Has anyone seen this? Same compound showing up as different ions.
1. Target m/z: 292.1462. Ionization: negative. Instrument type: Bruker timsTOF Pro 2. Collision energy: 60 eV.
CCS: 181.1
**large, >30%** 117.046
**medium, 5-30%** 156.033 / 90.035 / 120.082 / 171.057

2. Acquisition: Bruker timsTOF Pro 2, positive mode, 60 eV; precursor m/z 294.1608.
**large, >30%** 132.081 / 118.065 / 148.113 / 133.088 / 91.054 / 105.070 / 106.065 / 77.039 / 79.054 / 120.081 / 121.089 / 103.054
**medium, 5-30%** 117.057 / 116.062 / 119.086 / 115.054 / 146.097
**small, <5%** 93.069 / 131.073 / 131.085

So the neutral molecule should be 293.1535 from 292.1462 as [M-H]-; 293.1535 from 294.1608 as [M+H]+.
What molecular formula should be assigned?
C18H19N3O
Q: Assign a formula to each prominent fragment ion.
from the [M+H]+ precursor, 148.113 C10H14N+, 133.088 C9H11N+, 132.081 C9H10N+, 118.065 C8H8N+, 91.054 C7H7+
Putative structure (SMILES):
Cc1cc(C)cc(NC(C)C(=O)Nc2cccc(C#N)c2)c1
